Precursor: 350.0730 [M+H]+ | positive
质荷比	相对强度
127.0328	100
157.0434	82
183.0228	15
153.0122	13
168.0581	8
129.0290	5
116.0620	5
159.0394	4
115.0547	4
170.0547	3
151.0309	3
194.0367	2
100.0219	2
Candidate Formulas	C16H16ClN3O2S (+1.6 ppm), C12H6F3N9O (+2.8 ppm), C10H21Cl2N3O4S (+7.9 ppm), C13H20ClN3O2S2 (-8.1 ppm), C12H12N7O4P (-8.9 ppm); 104 CHNOPSFCl formulas within 10 ppm
Formula	C16H16ClN3O2S
Fragments	168.0581 C9H11ClN+; 157.0434 C6H9N2OS+; 153.0122 C6H5N2OS+; 127.0328 C5H7N2S+; 116.0620 C9H8+
Smiles	O=C(Nc1nc2c(s1)COCC2)NC1(c2cccc(Cl)c2)CC1
Instrument	Bruker timsTOF Pro 2
Collision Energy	40 eV
Ccs	182.3
